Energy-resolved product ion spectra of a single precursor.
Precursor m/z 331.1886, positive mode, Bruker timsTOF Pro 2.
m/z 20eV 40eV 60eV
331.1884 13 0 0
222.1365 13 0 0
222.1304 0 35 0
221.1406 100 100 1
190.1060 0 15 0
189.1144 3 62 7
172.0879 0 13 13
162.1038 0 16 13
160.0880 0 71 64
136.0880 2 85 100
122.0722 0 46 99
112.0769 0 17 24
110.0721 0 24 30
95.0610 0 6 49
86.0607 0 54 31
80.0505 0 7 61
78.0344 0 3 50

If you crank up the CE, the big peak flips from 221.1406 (C11H17N4O+) to 136.0880 (C7H10N3+).
Adduct	[M+H]+
Fragments	221.1406 C11H17N4O+; 189.1144 C10H13N4+; 172.0879 C10H10N3+; 162.1038 C9H12N3+; 160.0880 C9H10N3+; 136.0880 C7H10N3+; 122.0722 C6H8N3+; 112.0769 C6H10NO+
Formula	C16H22N6O2
Smiles	COC1CC(c2nc(C3CC3)n[nH]2)N(Cc2noc(C3CC3)n2)C1
